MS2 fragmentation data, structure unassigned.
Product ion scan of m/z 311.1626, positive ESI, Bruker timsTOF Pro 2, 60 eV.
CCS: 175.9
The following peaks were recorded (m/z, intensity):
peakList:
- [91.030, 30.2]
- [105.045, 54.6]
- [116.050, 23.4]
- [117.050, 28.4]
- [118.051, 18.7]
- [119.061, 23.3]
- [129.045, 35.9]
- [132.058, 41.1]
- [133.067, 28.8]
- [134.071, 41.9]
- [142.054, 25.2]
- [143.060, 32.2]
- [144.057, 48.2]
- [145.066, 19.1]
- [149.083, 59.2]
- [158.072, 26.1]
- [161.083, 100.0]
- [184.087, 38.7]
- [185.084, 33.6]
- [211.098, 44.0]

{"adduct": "[M+H]+", "formula": "C16H18N6O", "smiles": "Cc1nnc(N2CCC(c3nc(C4CC4)no3)C2)c(C#N)c1C", "name": "3-[3-(3-cyclopropyl-1,2,4-oxadiazol-5-yl)pyrrolidin-1-yl]-5,6-dimethylpyridazine-4-carbonitrile"}
